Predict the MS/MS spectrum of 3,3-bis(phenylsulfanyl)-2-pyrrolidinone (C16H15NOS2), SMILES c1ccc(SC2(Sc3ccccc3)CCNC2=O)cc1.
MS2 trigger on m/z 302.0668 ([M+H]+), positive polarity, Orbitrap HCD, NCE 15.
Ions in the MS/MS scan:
192.0476:100 147.0262:30 164.0528:6 175.0212:6 62.0184:3
